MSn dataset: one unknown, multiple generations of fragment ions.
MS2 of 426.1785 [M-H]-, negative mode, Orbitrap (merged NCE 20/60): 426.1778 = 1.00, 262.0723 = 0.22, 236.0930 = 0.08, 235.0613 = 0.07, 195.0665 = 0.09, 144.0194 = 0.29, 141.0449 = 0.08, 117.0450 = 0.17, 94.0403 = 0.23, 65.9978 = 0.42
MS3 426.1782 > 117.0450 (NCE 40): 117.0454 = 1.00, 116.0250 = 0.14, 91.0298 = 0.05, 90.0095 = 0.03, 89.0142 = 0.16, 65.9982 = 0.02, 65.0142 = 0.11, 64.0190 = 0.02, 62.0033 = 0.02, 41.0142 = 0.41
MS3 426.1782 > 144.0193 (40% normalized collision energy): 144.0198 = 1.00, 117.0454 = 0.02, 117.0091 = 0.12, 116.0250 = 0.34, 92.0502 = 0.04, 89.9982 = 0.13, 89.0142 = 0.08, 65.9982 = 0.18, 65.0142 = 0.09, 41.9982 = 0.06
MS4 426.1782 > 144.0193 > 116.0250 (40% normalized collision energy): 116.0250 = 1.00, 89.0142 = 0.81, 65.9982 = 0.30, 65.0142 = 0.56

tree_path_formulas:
C22H20N9O- -(C15H15N7O)-> C7H5N2-
C22H20N9O- -(C15H18N6)-> C7H2N3O- -(CO)-> C6H2N3-
{"formula": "C22H21N9O", "smiles": "O=C(c1cn(-c2cc(Nc3ccccc3)ncn2)cn1)N1CCN(c2ncccn2)CC1", "name": "N-PHENYL-6-{4-[4-(PYRIMIDIN-2-YL)PIPERAZINE-1-CARBONYL]-1H-IMIDAZOL-1-YL}PYRIMIDIN-4-AMINE"}
